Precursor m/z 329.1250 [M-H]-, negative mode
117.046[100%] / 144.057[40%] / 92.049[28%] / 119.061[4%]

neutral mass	330.1328
formula	C16H18N4O4
fragments	144.057 C8H6N3-, 92.049 C6H6N-
groups	carboxylic acid; amide; benzene ring
smiles	O=C(NC(C(=O)O)C1CCCOC1)c1ncn(-c2ccccc2)n1
instrument	Bruker timsTOF Pro 2
collision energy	60 eV
ccs	190.4
